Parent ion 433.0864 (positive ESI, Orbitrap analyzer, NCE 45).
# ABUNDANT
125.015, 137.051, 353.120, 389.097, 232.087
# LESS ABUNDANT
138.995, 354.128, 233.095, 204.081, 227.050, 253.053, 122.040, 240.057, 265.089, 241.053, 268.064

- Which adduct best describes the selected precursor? [M+H]+
- Composition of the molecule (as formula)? C23H14ClFN4O2
- Predicted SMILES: O=C(Cn1c(=O)n2nc(-c3cccc(F)c3)nc2c2ccccc21)c1cccc(Cl)c1
